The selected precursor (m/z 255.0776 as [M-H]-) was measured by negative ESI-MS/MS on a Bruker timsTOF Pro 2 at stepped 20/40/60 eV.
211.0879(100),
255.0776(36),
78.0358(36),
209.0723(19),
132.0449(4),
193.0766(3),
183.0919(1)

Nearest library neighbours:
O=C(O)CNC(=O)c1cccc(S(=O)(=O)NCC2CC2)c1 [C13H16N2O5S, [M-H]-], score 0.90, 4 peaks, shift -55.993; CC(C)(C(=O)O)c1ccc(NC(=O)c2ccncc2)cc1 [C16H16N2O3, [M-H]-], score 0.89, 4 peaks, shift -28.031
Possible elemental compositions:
C14H12N2O3 (+0.3 ppm), C10H16F3O2P (+3.4 ppm), C8H13N6O2P (+4.4 ppm), C8H14F2N2O5 (-8.6 ppm); 26 CHNOPSFCl formulas within 10 ppm
Give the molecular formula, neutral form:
C14H12N2O3
What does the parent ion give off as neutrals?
CO2 (carbon dioxide) to 211.0879, CH2O2 (formic acid (or H2O + CO)) to 209.0723
Structure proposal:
c1(NC(=O)c2cccnc2)ccc(C)cc1C(=O)O
